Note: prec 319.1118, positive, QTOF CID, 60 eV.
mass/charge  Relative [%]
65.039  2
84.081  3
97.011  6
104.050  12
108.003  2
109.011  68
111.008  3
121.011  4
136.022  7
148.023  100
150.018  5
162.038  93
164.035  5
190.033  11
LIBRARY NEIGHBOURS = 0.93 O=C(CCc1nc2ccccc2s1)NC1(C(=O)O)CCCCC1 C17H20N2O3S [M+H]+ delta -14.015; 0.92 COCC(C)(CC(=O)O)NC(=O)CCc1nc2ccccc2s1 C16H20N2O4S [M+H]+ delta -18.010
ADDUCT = [M+H]+
NEUTRAL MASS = 318.1038
FORMULA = C16H18N2O3S
PRECURSOR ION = C16H19N2O3S+
SMILES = O=C(CCc1nc2ccccc2s1)NC1(C(=O)O)CCCC1
